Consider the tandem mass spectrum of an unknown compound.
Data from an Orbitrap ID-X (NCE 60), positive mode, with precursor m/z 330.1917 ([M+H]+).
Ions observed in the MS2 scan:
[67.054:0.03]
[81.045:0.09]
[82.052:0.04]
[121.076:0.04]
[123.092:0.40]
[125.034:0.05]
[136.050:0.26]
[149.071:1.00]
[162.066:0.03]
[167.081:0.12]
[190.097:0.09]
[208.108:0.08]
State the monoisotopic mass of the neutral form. 329.1852. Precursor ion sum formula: C17H24N5O2+. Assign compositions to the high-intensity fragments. 208.108 C10H14N3O2+, 190.097 C10H12N3O+, 149.071 C8H9N2O+, 136.050 C6H6N3O+, 123.092 C7H11N2+, 121.076 C7H9N2+, 82.052 C4H6N2+, 81.045 C4H5N2+. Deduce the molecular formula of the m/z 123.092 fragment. C7H11N2+. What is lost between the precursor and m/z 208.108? C7H10N2. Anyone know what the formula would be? C17H23N5O2. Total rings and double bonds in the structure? 9. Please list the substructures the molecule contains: amide; imidazole; pyrazole. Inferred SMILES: Cn1nc(C2CCCOC2)cc1NC(=O)c1cnc2n1CCCC2.
